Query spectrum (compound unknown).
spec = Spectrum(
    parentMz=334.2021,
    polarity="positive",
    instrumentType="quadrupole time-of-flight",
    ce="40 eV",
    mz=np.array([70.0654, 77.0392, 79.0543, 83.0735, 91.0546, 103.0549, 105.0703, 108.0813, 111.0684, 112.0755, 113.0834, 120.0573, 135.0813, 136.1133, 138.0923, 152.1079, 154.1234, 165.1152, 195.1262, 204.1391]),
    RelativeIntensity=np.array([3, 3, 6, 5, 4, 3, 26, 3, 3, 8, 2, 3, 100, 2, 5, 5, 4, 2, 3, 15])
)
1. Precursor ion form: [M+H]+
2. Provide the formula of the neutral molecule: C19H27NO4
3. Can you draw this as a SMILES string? CCc1ccccc1OCC(=O)N1CCCC1C1COCCC1O
